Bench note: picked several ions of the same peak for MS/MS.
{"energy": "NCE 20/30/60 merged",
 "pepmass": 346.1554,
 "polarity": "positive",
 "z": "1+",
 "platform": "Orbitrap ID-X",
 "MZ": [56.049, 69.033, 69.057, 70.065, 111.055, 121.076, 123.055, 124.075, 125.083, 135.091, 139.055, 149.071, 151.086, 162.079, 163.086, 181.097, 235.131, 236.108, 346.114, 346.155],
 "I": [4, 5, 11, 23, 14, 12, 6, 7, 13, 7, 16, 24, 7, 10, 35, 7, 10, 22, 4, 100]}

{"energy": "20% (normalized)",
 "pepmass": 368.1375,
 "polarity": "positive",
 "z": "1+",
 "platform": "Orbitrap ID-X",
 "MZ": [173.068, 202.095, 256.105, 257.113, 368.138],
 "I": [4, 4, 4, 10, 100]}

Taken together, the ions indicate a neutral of 345.1481 from 346.1554 as [M+H]+, 345.1483 from 368.1375 as [M+Na]+.
formula: C18H20FN3O3
fragments: from the [M+Na]+ precursor, 256.105 C12H15N3NaO2+; 202.095 C9H13N3NaO+; 173.068 C8H10N2NaO+
smiles: Cc1ccc(=O)n(CC2CN(C(=O)C(C)Oc3ccccc3F)C2)n1
